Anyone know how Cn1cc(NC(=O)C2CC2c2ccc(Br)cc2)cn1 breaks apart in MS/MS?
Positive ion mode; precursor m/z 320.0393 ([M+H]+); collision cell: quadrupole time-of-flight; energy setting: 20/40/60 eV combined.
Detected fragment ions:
Mz = [96.0558,98.0716,115.0546,116.0623,124.0511,144.0575,164.0825,320.0399]
ab = [5,8,40,50,4,100,3,50]
assignment = ["C4H6N3+","C4H8N3+","C9H7+","C9H8+","C5H6N3O+","C8H6N3+","C8H10N3O+","C14H15BrN3O+"]
Collision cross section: 179.3
